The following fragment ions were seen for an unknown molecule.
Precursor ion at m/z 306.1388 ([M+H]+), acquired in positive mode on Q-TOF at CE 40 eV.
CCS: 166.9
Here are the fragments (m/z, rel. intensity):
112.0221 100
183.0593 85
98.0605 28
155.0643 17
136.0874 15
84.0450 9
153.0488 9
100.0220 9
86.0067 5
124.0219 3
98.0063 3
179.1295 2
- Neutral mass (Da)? 305.1310
- Give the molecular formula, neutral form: C14H19N5OS
- What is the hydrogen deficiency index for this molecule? 8
- Record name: 4-[(4-cyclopropyl-5-methyl-4H-1,2,4-triazol-3-yl)methyl]-2-(1,3-thiazol-2-yl)morpholine
- Can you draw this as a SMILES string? Cc1nnc(CN2CCOC(c3nccs3)C2)n1C1CC1
